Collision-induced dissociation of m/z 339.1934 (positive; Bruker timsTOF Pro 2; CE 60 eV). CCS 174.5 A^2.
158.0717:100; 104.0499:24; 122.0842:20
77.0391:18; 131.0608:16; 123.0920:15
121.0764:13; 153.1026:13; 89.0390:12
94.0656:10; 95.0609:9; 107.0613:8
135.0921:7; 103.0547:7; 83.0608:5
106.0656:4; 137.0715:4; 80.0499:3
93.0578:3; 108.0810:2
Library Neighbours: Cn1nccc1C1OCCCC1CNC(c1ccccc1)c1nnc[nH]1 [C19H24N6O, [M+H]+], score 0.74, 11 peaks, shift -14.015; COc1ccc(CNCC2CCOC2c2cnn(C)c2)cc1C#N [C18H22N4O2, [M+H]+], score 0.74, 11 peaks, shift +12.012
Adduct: [M+H]+
Neutral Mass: 338.1855
Formula: C18H22N6O
Fragments: 158.0717 C9H8N3+; 153.1026 C8H13N2O+; 131.0608 C8H7N2+; 123.0920 C7H11N2+; 122.0842 C7H10N2+; 121.0764 C7H9N2+; 104.0499 C7H6N+; 77.0391 C6H5+
Diagnostic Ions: 77.0391 = phenyl
Smiles: Cn1nccc1C1OCCC1CNCc1cccc(-n2cncn2)c1
Name: {[(2R,3S)-2-(1-methyl-1H-pyrazol-5-yl)oxolan-3-yl]methyl}({[3-(1H-1,2,4-triazol-1-yl)phenyl]methyl})amine
